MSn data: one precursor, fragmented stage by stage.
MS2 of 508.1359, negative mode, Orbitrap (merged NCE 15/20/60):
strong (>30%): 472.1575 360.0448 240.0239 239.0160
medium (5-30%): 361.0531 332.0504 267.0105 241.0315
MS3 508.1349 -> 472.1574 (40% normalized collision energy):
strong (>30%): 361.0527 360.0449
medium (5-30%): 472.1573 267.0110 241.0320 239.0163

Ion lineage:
C28H27ClNO4S- -(ClH)-> C28H26NO4S-
Ion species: [M+Cl]-. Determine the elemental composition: C28H27NO4S. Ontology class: Carbonyl compounds. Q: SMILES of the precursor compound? O=C(c1ccc(OCCN2CCCCC2)cc1)c1c(-c2ccc(O)cc2)sc2cc(O)ccc12. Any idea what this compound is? raloxifene.
